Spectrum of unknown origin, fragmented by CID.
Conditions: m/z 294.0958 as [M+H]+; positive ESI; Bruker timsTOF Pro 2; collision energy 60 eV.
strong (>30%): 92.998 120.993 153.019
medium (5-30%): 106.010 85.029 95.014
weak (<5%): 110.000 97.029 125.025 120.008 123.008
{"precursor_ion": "C12H15F3NO4+", "formula": "C12H14F3NO4", "smiles": "COC(=O)c1coc(C(=O)N(CC(F)(F)F)C(C)C)c1"}
